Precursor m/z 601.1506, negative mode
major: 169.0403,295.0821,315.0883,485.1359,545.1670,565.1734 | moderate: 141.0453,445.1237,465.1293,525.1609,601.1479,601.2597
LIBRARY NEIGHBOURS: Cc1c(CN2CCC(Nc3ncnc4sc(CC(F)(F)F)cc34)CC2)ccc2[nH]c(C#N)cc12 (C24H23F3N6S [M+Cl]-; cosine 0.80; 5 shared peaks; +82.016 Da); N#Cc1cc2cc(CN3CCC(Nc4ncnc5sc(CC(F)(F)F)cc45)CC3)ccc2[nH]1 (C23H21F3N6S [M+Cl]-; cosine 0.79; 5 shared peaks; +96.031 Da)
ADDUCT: [M+Cl]-
NEUTRAL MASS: 566.1824
CANDIDATE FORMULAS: C32H22N8O3 (-0.5 ppm), C24H31F4N2O7P (+1.2 ppm), C27H25F3N8OS (-2.1 ppm); 336 CHNOPSFCl formulas within 5 ppm
FORMULA: C27H25F3N8OS
FRAGMENTS: 565.1734 C27H24F3N8OS-, 545.1670 C27H23F2N8OS-, 525.1609 C27H22FN8OS-, 141.0453 C9H5N2-
SMILES: c1c(C#N)n(Cc2cn[nH]c2)c2cc(O)c(CN3CCC(Nc4ncnc5sc(CC(F)(F)F)cc45)CC3)cc12
INSTRUMENT: Orbitrap ID-X
COLLISION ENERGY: merged NCE 15/20/60
